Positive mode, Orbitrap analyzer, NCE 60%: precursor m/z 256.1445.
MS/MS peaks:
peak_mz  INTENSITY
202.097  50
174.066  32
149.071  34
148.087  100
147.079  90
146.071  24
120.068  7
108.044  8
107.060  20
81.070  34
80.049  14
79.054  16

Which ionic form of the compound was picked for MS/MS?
[M+H]+
State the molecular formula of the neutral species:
C15H17N3O
SMILES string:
Cc1nc2ccc(NC(=O)C3CC4CC4C3)cc2[nH]1
